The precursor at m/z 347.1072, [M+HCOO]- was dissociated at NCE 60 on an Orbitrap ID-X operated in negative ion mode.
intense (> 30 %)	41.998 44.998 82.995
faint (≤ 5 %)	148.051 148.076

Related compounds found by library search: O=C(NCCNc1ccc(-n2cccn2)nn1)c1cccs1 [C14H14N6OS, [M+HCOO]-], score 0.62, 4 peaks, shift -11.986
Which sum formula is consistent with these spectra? C16H18N2O2S
What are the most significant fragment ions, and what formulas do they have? 82.995 C4H3S-; 41.998 CNO-
Diagnostic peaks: 41.998 = cyanate
Identify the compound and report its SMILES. c1(C(=O)NCCNC(=O)c2ccc(CC)cc2)cccs1
What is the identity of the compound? N-(2-{[(4-ethylphenyl)carbonyl]amino}ethyl)thiophene-2-carboxamide
